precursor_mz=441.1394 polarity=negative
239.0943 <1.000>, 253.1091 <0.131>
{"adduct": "[M+HCOO]-", "candidate_formulas": "C18H19F3N4O3 (+0.7 ppm), C9H24F3N8O2PS (-5.2 ppm), C17H21FN4O6 (-8.4 ppm), C18H25N2O6P (-9.7 ppm); 145 CHNOPSFCl formulas within 10 ppm", "formula": "C18H19F3N4O3", "fragments": "253.1091 C14H13N4O-, 239.0943 C13H11N4O-", "smiles": "C(F)(F)(F)COCC(O)Cn1cnc2c(cnn2-c2cc(C)cc(C)c2)c1=O", "instrument": "Bruker timsTOF Pro 2", "collision_energy": "40 eV", "ccs": "208.6"}
